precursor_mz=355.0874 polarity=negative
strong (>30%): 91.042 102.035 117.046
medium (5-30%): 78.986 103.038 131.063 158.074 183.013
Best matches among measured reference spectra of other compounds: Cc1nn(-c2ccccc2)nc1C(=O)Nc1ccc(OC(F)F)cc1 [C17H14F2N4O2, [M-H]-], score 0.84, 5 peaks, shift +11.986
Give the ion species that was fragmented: [M-H]-
Which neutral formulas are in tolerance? C17H16N4O3S (+1.0 ppm), C14H23ClF2N2S2 (-3.5 ppm), C13H22Cl2F4O2 (+3.9 ppm), C13H24O7S2 (-4.7 ppm), C13H12N10OS (+8.6 ppm); 114 CHNOPSFCl formulas within 10 ppm
MolecularFormula: C17H16N4O3S
Formula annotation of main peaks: 183.013 C8H7O3S-, 158.074 C9H8N3-, 102.035 C7H4N-, 78.986 CH3O2S-
Unsaturation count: 12
Which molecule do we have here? N-(3-methanesulfonylphenyl)-5-methyl-2-phenyl-2H-1,2,3-triazole-4-carboxamide
What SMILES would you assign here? c1(C(=O)Nc2cccc(S(C)(=O)=O)c2)nn(-c2ccccc2)nc1C
Instrument: Bruker timsTOF Pro 2
Collision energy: 60 eV
CCS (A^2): 191.4
